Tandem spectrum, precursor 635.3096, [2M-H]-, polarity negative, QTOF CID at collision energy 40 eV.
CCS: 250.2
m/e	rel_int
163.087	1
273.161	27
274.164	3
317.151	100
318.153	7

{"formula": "C17H22N2O4", "fragments": "317.151 C17H21N2O4-; 273.161 C16H21N2O2-", "rdbe": "8", "smiles": "Cc1ccc(NC(=O)CN2CCCCCCC2=O)cc1C(=O)O"}
